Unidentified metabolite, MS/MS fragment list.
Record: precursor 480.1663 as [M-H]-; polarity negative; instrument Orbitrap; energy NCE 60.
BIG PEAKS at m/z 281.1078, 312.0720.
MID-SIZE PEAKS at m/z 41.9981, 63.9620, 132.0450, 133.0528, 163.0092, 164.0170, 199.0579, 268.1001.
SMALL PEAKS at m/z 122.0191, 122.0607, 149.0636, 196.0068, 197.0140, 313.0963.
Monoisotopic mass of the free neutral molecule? 481.1745
Identify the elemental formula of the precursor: C27H30NO3S2-
Fragment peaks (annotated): 312.0720 C14H18NO3S2-, 281.1078 C14H19NO3S-, 199.0579 C13H11S-
Can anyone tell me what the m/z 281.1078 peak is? C14H19NO3S-
To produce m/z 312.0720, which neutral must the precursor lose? C13H12
Peaks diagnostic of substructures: 41.9981 = cyanate
Which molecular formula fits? C27H31NO3S2
double_bond_equivalents: 13
Functional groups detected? amide, sulfonamide, thioether, benzene ring
Enter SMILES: CCCCCCS(=O)(=O)NC(=O)c1ccc(CSCc2ccc(-c3ccccc3)cc2)cc1
